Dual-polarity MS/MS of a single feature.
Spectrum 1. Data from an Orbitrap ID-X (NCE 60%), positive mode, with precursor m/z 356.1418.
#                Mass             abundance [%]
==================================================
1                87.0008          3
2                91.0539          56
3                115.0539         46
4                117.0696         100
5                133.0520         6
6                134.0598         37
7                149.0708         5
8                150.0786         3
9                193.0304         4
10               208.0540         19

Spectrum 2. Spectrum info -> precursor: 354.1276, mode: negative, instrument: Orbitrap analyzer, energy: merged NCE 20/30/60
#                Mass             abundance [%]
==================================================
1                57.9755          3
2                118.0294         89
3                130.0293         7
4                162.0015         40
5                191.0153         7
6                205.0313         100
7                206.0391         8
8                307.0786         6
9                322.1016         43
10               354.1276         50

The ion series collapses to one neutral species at 355.1345 from 356.1418 as [M+H]+; 355.1349 from 354.1276 as [M-H]-.
1. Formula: C19H21N3O2S
2. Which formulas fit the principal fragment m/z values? from the [M+H]+ precursor, 208.0540 C9H10N3OS+; 193.0304 C8H7N3OS+; 117.0696 C9H9+; 115.0539 C9H7+; 91.0539 C7H7+
3. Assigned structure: c1(-c2ccc(OC)cc2)nc(SCC(Cc2ccccc2)OC)n[nH]1
